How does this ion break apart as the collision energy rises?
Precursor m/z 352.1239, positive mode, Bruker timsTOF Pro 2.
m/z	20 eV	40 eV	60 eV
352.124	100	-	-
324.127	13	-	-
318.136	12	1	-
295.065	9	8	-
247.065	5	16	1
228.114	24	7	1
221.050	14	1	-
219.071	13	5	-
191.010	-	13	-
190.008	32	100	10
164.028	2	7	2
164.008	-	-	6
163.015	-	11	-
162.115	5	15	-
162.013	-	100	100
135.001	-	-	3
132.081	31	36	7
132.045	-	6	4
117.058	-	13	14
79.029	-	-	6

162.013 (C7H4N3S+) becomes the base peak at high energy, while 352.124 (C18H18N5OS+) holds that role at low energy.
adduct: [M+H]+
fragments: 324.127 C17H18N5S+, 247.065 C11H11N4OS+, 221.050 C9H9N4OS+, 190.008 C8H4N3OS+, 162.115 C10H14N2+, 162.013 C7H4N3S+, 132.081 C9H10N+, 117.058 C8H7N+
formula: C18H17N5OS
name: 4-methyl-1-[2-(pyrimidin-2-yl)-1,3-thiazole-5-carbonyl]-2,3,4,5-tetrahydro-1H-1,4-benzodiazepine
smiles: CN1CCN(C(=O)c2cnc(-c3ncccn3)s2)c2ccccc2C1
